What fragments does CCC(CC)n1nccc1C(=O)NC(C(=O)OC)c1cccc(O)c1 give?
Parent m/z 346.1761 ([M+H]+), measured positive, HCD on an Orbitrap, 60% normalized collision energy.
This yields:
#Mass | Height | ion
79.054 | 22 | C6H7+
81.070 | 77 | C6H9+
91.054 | 61 | C7H7+
94.041 | 39 | 
95.024 | 764 | C4H3N2O+
107.049 | 54 | C7H7O+
109.064 | 98 | C7H9O+
113.034 | 501 | 
122.060 | 1000 | C7H8NO+
136.087 | 36 | C7H10N3+
137.059 | 882 | C8H9O2+
165.054 | 35 | C9H9O3+
